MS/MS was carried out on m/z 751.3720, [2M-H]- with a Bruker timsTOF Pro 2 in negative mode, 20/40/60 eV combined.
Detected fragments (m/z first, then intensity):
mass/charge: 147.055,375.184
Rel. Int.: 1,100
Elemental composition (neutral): C22H24N4O2. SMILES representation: Cc1[nH]c(=O)c(C#N)c(C)c1CCC(=O)NCCCn1ccc2ccccc21.
